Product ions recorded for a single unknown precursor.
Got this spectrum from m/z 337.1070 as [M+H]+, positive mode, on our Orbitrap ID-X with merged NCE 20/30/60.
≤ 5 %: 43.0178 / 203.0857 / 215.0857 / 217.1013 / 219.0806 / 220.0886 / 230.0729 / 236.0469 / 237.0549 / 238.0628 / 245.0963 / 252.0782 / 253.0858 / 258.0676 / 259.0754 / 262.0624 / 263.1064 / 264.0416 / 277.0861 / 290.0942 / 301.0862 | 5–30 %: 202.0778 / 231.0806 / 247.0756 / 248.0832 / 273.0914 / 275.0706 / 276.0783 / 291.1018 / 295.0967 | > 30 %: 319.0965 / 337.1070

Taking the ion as [M+H]+, the neutral mass is 337.1070 - 1.0073 = 336.0997 Da.
We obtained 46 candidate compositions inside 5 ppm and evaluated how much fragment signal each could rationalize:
C20H16O5 -0.1 ppm, 99%
C12H17F5O5 +0.3 ppm, 99%
C10H14F2N6O5 +1.0 ppm, 95%
Parsimony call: C20H16O5 (-0.1 ppm, RDBE 13) beats C12H17F5O5, which covers the fragments equally but needs more heteroatom kinds.
Main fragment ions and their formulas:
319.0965 C20H15O4+, loss of water (H2O)
295.0967 C18H15O4+, loss of C2H2O
291.1018 C19H15O3+, loss of CH2O2
276.0783 C18H12O3+, loss of C2H5O2
275.0706 C18H11O3+, loss of C2H6O2
273.0914 C19H13O2+, loss of CH4O3
248.0832 C17H12O2+, loss of C3H5O3
247.0756 C17H11O2+, loss of C3H6O3
231.0806 C17H11O+, loss of C3H6O4
Bond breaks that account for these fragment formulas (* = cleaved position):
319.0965 *C1(C)CC(=O)c2c(ccc3c2C(=O)c2cccc(OC)c2C3=O)C1
295.0967 *c1c(CC(*)(C)O)ccc2c1C(=O)c1cccc(OC)c1C2=O
Compound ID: 8-O-methyltetrangomycin; molecular formula C20H16O5; SMILES COc1cccc2c1C(=O)c1ccc3c(c1C2=O)C(=O)CC(C)(O)C3
Identify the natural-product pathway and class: Polyketides / Polycyclic aromatic polyketides / Angucyclines
